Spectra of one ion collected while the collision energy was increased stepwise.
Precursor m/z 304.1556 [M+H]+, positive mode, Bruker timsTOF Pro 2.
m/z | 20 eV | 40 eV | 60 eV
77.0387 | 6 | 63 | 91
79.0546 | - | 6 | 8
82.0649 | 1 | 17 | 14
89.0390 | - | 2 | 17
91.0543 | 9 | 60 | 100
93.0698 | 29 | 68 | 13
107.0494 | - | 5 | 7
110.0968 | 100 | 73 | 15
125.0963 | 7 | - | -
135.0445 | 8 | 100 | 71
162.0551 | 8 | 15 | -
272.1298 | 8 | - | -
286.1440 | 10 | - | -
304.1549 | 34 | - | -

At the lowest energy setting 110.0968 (C7H12N+) is the base peak; at the highest, 91.0543 (C7H7+) is.
{"fragments": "286.1440 C17H20NO3+; 162.0551 C9H8NO2+; 135.0445 C8H7O2+; 110.0968 C7H12N+; 93.0698 C7H9+; 91.0543 C7H7+; 89.0390 C7H5+; 82.0649 C5H8N+", "formula": "C17H21NO4", "smiles": "COC1CC(NC(=O)Cc2cccc(C(=O)O)c2)C12CCC2"}
